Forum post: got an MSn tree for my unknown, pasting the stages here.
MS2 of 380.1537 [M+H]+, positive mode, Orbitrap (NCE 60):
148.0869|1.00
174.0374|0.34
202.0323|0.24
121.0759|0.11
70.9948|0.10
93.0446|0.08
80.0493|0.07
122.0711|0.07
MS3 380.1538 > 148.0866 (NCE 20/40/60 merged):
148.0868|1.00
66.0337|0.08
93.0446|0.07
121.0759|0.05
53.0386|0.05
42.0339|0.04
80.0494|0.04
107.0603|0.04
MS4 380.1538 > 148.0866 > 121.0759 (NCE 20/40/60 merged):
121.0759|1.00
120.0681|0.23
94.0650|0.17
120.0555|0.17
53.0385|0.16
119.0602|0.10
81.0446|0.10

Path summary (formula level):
C20H22N5OS+ -(C12H12N2OS)-> C8H10N3+ -(CHN)-> C7H9N2+
{"formula": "C20H21N5OS", "smiles": "Cc1ccc(N2CC(N(C)C(=O)c3sc(-c4ccccc4)nc3C)C2)nn1"}
